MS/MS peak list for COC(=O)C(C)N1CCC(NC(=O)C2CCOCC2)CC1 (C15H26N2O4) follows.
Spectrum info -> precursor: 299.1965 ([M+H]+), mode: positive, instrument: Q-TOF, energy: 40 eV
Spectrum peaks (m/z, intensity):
|Peak m/z|Relative intensity|
|:---|:---|
|170.1181|1.00|
|142.1232|0.81|
|110.0967|0.72|
|239.1759|0.52|
|116.0709|0.48|
|88.0758|0.36|
|196.1340|0.32|
|85.0646|0.29|
Ion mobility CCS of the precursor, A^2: 172.4
